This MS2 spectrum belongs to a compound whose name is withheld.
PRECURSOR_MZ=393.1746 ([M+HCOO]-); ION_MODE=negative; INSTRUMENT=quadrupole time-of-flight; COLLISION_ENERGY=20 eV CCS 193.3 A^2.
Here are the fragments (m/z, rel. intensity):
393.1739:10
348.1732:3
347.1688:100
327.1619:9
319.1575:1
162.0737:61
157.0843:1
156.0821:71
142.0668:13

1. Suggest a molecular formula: C18H22F2N4O
2. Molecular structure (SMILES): CC(C)(NC(=O)C1CCCC(F)(F)C1)c1cn(-c2ccccc2)nn1
